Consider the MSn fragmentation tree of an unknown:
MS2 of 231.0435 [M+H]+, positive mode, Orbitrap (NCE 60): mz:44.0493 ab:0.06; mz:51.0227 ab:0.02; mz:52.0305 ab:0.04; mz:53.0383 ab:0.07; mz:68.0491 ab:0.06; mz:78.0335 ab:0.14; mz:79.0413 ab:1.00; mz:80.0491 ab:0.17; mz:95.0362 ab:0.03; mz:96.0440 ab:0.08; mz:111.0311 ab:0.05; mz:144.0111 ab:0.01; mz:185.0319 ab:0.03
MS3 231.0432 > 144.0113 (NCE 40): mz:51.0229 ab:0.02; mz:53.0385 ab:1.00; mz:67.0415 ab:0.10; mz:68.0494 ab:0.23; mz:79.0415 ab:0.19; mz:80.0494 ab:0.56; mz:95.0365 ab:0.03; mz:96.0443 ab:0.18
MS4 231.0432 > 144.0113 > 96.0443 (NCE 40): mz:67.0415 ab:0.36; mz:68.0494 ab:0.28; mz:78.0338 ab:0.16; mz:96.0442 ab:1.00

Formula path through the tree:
C8H11N2O4S+ -(C3H5NO2)-> C5H6NO2S+ -(OS)-> C5H6NO+
1. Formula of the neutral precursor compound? C8H10N2O4S
2. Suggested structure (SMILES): CN(CC(=O)O)S(=O)(=O)c1cccnc1
